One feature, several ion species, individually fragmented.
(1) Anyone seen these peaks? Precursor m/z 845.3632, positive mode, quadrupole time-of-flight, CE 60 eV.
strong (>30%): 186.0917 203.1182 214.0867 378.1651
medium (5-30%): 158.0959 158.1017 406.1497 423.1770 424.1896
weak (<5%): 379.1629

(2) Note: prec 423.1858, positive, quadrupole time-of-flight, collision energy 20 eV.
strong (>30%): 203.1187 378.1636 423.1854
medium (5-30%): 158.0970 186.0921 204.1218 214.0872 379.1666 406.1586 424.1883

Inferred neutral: 422.1780 from 845.3632 as [2M+H]+; 422.1785 from 423.1858 as [M+H]+
Composition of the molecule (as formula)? C23H26N4O2S
Fragment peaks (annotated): from the [2M+H]+ precursor, 378.1651 C22H24N3OS+; 203.1182 C12H15N2O+; 186.0917 C12H12NO+; 158.0959 C11H12N+
Any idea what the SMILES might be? CC1CC(C(N)=O)c2ccccc2N1CC(=O)Nc1sc2c(c1C#N)CCCCC2
